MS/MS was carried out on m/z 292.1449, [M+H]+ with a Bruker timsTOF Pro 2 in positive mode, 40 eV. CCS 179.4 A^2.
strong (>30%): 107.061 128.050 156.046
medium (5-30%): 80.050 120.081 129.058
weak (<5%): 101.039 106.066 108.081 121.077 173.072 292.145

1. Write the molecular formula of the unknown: C18H17N3O
2. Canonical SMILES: CCC(NC(=O)c1ccc2ncccc2c1)c1ccncc1
3. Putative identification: N-[1-(pyridin-4-yl)propyl]quinoline-6-carboxamide
